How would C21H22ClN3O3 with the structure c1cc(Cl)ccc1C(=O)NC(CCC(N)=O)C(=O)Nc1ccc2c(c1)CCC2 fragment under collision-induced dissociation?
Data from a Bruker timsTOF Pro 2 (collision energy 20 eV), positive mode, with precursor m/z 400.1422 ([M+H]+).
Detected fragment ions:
> 267.0529 <999> C12H12ClN2O3+
> 239.0600 <420>
> 156.0206 <205> C7H7ClNO+
> 400.1358 <96>
> 123.0211 <93>
> 138.9921 <85>
> 83.0614 <80> C4H7N2+
> 177.1174 <79>
> 84.0453 <71> C4H6NO+
> 215.0822 <60> C12H11N2O2+
> 267.1368 <40>
CCS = 289.5
